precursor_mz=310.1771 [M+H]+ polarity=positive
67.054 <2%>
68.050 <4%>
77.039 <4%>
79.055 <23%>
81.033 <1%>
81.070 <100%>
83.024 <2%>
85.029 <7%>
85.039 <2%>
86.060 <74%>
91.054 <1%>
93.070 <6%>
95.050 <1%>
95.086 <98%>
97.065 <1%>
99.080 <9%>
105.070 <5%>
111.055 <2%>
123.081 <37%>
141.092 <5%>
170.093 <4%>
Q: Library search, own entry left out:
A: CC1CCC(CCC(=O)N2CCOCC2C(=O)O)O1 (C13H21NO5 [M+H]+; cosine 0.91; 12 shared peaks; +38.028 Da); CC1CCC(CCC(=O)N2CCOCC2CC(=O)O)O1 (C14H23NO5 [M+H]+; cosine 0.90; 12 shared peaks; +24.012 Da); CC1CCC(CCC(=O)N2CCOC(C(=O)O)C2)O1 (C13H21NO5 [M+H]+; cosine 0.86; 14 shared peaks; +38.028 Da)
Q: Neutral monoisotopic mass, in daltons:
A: 309.1689
Q: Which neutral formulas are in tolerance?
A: C8H20F5N7 (-0.7 ppm), C15H23N3O4 (+3.1 ppm), C16H24FN3S (+7.5 ppm); 21 CHNOPSFCl formulas within 10 ppm
Q: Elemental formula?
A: C15H23N3O4
Q: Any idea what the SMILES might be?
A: Cc1noc(C2CC(O)CN2C(=O)CCC2CCC(C)O2)n1
Q: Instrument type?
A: Bruker timsTOF Pro 2
Q: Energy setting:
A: 40 eV
Q: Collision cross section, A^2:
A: 173.1
